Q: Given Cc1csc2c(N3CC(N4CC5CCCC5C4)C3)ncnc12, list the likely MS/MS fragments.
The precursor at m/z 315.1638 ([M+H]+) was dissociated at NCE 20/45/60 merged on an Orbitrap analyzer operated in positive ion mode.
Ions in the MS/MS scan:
Mass,intensity,annotation
56.0493,0.03,C3H6N+
58.0649,0.03,C3H8N+
81.0696,0.04,C6H9+
95.0852,0.03,C7H11+
124.1118,0.24,C8H14N+
134.0710,0.17,
136.1119,0.11,C9H14N+
149.0171,0.04,C7H5N2S+
150.1275,0.15,C10H16N+
151.0321,0.04,C7H7N2S+
151.0976,0.14,
178.0431,0.67,C8H8N3S+
192.0587,0.04,C9H10N3S+
204.0589,0.16,C10H10N3S+
206.0745,0.25,C10H12N3S+
315.1633,1.00,C17H23N4S+
